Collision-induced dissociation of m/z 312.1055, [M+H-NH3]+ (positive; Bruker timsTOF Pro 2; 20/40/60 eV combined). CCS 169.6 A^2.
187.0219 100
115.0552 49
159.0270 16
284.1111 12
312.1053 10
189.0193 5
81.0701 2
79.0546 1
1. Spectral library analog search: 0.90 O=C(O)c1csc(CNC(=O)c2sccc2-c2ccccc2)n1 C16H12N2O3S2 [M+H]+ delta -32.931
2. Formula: C18H20N2O2S
3. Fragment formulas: 284.1111 C17H18NOS+, 187.0219 C11H7OS+, 159.0270 C10H7S+
4. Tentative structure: NC(=O)C1(CNC(=O)c2sccc2-c2ccccc2)CCCC1
